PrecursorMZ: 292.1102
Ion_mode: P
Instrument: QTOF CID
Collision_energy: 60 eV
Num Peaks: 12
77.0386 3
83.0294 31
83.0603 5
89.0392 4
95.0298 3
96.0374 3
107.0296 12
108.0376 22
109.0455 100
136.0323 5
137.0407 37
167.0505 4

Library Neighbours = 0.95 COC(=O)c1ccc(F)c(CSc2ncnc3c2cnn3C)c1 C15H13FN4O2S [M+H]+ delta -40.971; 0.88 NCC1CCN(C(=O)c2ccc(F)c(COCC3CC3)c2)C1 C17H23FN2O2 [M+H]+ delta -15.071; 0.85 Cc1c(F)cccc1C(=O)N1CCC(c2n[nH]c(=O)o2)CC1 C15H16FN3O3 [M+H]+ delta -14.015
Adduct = [M+H]+
Candidate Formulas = C9H18ClN7S (-1.3 ppm), C11H21ClF3NS (-2.1 ppm), C14H14FN3O3 (+3.4 ppm); 36 CHNOPSFCl formulas within 10 ppm
Formula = C14H14FN3O3
Fragments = 167.0505 C9H8FO2+; 137.0407 C8H6FO+; 109.0455 C7H6F+; 108.0376 C7H5F+; 107.0296 C7H4F+; 96.0374 C6H5F+; 83.0603 C4H7N2+; 77.0386 C6H5+
Diagnostic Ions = 109.0455 = fluorobenzyl, 77.0386 = phenyl
Smiles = COC(=O)c1ccc(F)c(CNC(=O)c2ccnn2C)c1
